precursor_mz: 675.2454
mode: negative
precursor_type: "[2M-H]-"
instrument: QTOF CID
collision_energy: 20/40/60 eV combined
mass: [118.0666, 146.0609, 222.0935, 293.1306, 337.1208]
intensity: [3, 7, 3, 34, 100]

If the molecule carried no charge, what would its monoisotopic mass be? 338.1267. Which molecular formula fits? C19H18N2O4. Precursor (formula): C38H35N4O8-. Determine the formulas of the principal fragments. 337.1208 C19H17N2O4-, 293.1306 C18H17N2O2-, 146.0609 C9H8NO-, 118.0666 C8H8N-. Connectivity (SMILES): c1cc(C(=O)N2CCc3cc(C(=O)O)ccc32)ccc1CNC(C)=O.
